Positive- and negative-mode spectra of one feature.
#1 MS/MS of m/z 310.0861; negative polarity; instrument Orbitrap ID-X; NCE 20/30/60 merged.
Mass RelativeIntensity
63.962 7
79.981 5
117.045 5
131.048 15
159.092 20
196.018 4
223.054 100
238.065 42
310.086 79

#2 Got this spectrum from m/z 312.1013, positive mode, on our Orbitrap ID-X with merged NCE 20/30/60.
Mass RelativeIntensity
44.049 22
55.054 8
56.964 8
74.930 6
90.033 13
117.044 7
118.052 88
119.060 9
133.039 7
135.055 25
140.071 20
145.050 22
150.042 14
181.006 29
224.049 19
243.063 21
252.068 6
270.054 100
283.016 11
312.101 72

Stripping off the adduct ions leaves 311.0934 from 310.0861 as [M-H]-, 311.0940 from 312.1013 as [M+H]+.
Question: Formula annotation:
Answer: C13H17N3O4S
Question: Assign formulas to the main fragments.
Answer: from the [M-H]- precursor, 238.065 C10H12N3O2S-, 223.054 C10H11N2O2S-, 159.092 C10H11N2-, 79.981 H2NO2S-, 63.962 O2S-
Question: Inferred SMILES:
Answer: c1nn(C(C)C)c2ccc(S(=O)(=O)NC(C)C(=O)O)cc12
